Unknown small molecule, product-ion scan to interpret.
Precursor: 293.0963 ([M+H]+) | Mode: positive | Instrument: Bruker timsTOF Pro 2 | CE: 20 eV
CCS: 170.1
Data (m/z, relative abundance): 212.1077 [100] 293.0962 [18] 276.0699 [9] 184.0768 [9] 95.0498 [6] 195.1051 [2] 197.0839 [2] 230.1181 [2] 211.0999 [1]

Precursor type [M+H]+; M(neutral) = 293.0963 - 1.0073 = 292.0890 Da.
Mass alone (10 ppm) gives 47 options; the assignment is C14H16N2O3S, error +2.9 ppm, RDBE 8.
Proposed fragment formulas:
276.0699 C14H14NO3S+, loss of ammonia (H3N)
212.1077 C14H14NO+, loss of H3NO2S
184.0768 C12H10NO+, loss of C2H7NO2S
95.0498 C6H7O+, loss of C8H10N2O2S
Here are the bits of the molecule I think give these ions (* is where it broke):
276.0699 *S(=O)(=O)c1ccc2c(c1)N(C(=O)C1=CCCC1)CC2
212.1077 *c1ccc2c(c1)N(C(=O)C1=CCCC1)CC2
95.0498 *C(=O)C1=CCCC1
Everything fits NS(=O)(=O)c1ccc2c(c1)N(C(=O)C1=CCCC1)CC2, a C14H16N2O3S molecule.
